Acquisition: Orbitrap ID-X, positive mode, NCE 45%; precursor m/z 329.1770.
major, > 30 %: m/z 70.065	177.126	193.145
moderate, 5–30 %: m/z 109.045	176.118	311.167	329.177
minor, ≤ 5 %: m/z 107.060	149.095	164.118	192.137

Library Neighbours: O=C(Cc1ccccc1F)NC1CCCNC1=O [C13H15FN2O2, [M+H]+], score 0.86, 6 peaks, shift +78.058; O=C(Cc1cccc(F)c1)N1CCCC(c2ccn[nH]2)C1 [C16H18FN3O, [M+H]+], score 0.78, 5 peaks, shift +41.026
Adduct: [M+H]+
Formula: C18H21FN4O
Fragments: 311.167 C18H20FN4+; 193.145 C10H17N4+; 177.126 C10H15N3+; 176.118 C10H14N3+; 109.045 C7H6F+; 107.060 C6H7N2+; 70.065 C4H8N+
Smiles: Cc1cc(N2CCCC2)nc(CNC(=O)Cc2ccc(F)cc2)n1
